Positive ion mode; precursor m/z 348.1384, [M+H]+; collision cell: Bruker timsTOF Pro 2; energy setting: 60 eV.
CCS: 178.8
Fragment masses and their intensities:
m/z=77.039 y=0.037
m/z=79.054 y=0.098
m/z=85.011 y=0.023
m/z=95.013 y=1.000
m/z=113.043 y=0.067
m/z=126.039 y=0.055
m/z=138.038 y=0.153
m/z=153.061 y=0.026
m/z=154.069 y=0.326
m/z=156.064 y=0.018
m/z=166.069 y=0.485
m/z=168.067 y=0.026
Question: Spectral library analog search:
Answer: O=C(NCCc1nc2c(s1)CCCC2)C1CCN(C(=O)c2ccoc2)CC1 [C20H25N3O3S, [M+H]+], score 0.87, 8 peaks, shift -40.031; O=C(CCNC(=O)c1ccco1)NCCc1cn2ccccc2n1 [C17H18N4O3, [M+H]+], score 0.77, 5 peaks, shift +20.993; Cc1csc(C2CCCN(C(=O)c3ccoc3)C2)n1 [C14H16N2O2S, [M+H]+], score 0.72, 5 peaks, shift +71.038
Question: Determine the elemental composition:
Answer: C17H21N3O3S
Question: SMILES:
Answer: CC(NC(=O)c1ccoc1)C(=O)NCCc1nc2c(s1)CCCC2
